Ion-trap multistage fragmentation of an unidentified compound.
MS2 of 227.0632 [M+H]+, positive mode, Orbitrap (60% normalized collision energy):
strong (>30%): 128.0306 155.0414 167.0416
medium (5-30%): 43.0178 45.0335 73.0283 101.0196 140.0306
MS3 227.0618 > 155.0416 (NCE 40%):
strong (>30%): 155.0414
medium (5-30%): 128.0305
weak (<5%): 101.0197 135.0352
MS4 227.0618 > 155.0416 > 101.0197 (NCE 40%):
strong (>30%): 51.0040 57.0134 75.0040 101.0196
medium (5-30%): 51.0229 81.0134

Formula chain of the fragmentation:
C10H9F2N2O2+ -(C3H4O2)-> C7H5F2N2+ -(C2H2N2)-> C5H3F2+
Q: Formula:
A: C10H8F2N2O2
Q: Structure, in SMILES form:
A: O=C(O)CCn1cnc2cc(F)c(F)cc21
